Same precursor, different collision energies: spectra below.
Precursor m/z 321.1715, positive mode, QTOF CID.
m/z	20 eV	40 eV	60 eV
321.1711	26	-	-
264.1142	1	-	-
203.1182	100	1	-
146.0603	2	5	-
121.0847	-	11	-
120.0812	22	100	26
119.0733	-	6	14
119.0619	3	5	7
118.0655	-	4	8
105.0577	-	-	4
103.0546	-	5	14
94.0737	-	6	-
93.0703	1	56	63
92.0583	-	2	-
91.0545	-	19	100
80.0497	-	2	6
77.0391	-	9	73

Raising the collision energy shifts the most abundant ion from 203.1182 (C12H15N2O+) to 91.0545 (C7H7+).
{"adduct": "[M+H]+", "fragments": "203.1182 C12H15N2O+; 120.0812 C8H10N+; 119.0733 C8H9N+; 103.0546 C8H7+; 93.0703 C7H9+; 91.0545 C7H7+; 77.0391 C6H5+", "formula": "C19H20N4O", "smiles": "C=CCNC(=O)NCc1ccc(Cn2cnc3ccccc32)cc1"}
